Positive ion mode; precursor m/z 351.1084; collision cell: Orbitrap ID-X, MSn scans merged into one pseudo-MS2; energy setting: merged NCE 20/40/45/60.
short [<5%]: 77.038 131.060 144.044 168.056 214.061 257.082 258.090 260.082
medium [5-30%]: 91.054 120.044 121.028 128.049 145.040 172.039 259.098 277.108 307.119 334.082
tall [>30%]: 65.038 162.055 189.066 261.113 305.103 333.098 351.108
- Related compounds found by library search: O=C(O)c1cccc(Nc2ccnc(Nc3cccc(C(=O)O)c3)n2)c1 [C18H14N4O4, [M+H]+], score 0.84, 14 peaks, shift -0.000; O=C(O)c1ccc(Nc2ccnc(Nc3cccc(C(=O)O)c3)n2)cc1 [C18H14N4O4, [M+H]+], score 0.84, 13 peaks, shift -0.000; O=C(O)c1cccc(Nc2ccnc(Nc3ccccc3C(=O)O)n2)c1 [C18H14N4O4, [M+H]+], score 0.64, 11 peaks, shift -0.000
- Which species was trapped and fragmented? [M+H]+
- Formulas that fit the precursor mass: C10H24ClFN4O2S2 (-0.6 ppm), C18H14N4O4 (-1.1 ppm), C17H22Cl2F2O (-1.3 ppm), C10H16ClFN8O3 (-1.9 ppm), C17H17F2N2O2P (+4.4 ppm); 53 CHNOPSFCl formulas within 5 ppm
- Provide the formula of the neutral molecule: C18H14N4O4
- Assigned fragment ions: 333.098 C18H13N4O3+; 305.103 C17H13N4O2+; 261.113 C16H13N4+
- Structure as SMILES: O=C(O)c1ccc(Nc2nccc(Nc3cccc(C(=O)O)c3)n2)cc1
